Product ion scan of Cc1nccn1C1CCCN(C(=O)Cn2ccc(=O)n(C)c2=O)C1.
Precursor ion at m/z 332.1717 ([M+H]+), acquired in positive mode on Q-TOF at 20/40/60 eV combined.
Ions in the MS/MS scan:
**>30%** 332.172 139.051 82.030
**5-30%** 84.082 167.046
**<5%** 250.119 83.062
CCS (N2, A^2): 175.3
